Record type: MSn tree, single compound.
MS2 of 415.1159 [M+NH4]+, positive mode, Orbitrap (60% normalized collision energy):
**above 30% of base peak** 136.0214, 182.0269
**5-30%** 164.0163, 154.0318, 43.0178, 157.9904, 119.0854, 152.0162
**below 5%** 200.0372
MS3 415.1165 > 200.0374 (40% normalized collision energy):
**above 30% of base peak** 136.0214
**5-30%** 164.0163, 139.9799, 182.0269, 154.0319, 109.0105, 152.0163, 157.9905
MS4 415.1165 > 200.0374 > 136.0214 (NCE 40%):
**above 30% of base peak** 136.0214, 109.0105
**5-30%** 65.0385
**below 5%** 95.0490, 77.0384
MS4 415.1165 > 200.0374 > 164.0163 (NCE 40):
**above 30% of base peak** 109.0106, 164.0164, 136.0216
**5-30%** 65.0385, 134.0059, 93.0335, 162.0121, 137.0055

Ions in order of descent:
C17H23N2O8S+ -(C9H13NO5)-> C8H10NO3S+ -(CH4O3)-> C7H6NS+
C17H23N2O8S+ -(C9H13NO5)-> C8H10NO3S+ -(H4O2)-> C8H6NOS+
Q: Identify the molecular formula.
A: C17H19NO8S
Q: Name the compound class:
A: Amino acids, peptides, and analogues
Q: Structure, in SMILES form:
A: Cc1oc(=O)oc1COC(=O)C1=C(C2CCCO2)SC2C(C(C)O)C(=O)N12
Q: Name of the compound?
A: Faropenem daloxate
